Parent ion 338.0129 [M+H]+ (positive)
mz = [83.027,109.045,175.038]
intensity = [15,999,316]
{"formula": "C12H10F3NO3S2", "rdbe": "7", "smiles": "O=S(=O)(NCc1ccccc1OC(F)(F)F)c1ccsc1", "instrument": "Bruker timsTOF Pro 2", "collision_energy": "40 eV", "ccs": "160.6"}
